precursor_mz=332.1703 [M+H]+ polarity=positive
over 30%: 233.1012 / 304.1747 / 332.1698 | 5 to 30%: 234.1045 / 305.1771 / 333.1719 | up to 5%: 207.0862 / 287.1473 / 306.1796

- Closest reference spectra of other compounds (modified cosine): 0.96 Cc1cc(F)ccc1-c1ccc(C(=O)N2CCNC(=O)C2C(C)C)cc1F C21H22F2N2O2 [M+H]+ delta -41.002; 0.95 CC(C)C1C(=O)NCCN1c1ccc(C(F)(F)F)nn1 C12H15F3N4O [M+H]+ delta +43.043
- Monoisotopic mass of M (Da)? 331.1620
- Formula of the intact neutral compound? C14H20F3N5O
- Formula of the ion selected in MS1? C14H21F3N5O+
- Fragmentation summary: 304.1747 C13H21F3N5+; 233.1012 C9H12F3N4+
- What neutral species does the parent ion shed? CO (carbon monoxide) to 304.1747
- SMILES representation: CCCC1C(=O)NCCN1c1nc(N(C)C)cc(C(F)(F)F)n1
- MS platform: Bruker timsTOF Pro 2
- CE: 20 eV
- Collision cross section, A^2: 174.3
